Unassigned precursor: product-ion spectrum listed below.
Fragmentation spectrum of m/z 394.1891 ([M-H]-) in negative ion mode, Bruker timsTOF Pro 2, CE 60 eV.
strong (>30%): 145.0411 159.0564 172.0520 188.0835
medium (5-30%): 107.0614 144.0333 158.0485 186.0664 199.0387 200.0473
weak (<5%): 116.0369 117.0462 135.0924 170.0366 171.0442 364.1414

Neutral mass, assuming [M-H]-: 394.1891 + 1.0073 = 395.1964 Da.
63 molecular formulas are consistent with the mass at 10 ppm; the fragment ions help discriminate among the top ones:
C18H26FN5O4 -1.3 ppm, 100%
C21H25N5O3 +1.6 ppm, 100%
C19H30N3O4P -2.6 ppm, 100%
C16H26ClN9O +3.8 ppm, 100%
C15H26N9O2P +4.2 ppm, 100%
Equal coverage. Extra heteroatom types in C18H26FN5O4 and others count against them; C21H25N5O3 stands (+1.6 ppm, RDBE 12).
Top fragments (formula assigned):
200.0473 C10H6N3O2-, loss of C11H18N2O
188.0835 C10H10N3O-, loss of C11H14N2O2
186.0664 C10H8N3O-, loss of C11H16N2O2
172.0520 C9H6N3O-, loss of C12H18N2O2
159.0564 C9H7N2O-, loss of C12H17N3O2
145.0411 C8H5N2O-, loss of C13H19N3O2
107.0614 C6H7N2-, loss of C15H17N3O3
Observed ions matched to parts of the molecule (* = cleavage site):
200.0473 *C(=O)N(*)Cc1nc2ccccc2c(=O)[nH]1
188.0835 *N(C)Cc1nc2ccccc2c(=O)[nH]1
186.0664 *N(C)Cc1nc2ccccc2c(=O)[nH]1
172.0520 *N(*)Cc1nc2ccccc2c(=O)[nH]1
We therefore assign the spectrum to O1C(C)Cc2c(nn(CC)c2C(=O)N(C)Cc2nc3ccccc3c(=O)[nH]2)C1C, a compound of formula C21H25N5O3.
